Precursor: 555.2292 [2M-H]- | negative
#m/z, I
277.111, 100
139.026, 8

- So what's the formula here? C13H15FN4O2
- Precursor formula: C26H29F2N8O4-
- Unsaturation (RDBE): 8
- Elucidated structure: CC(C)(C(=O)NCc1n[nH]c(=O)[nH]1)c1ccc(F)cc1
- Instrument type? Bruker timsTOF Pro 2
- Which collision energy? 40 eV
- Collision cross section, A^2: 218.6
